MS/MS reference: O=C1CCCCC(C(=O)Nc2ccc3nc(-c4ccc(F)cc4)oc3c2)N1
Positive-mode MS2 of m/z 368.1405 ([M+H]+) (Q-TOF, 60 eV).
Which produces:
strong (>30%): 80.051 229.077 [C13H10FN2O+] 255.056 [C14H8FN2O2+]
medium (5-30%): 84.082 [C5H10N+] 184.056 [C12H7FN+] 201.083 [C12H10FN2+] 227.062 [C13H8FN2O+] 228.069
Ion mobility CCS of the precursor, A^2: 196.4
